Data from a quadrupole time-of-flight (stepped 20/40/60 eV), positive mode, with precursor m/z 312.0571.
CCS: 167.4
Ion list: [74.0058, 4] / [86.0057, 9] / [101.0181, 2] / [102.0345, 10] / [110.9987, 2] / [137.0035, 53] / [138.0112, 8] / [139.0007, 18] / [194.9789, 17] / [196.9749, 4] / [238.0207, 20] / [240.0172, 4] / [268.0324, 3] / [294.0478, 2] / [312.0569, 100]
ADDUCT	[M+H]+
FORMULA	C13H14ClN3O2S
SMILES	OCC1CN(c2nnc(-c3ccccc3Cl)s2)CCO1
